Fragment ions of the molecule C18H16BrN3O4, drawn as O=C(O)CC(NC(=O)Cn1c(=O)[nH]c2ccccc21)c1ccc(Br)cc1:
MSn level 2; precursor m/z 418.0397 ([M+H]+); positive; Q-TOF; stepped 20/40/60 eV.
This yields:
BIG PEAKS (over 30%) at m/z 147.056 175.051 192.078.
MID-SIZE PEAKS (5 to 30%) at m/z 119.061 184.960 208.960.
CCS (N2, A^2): 193.2
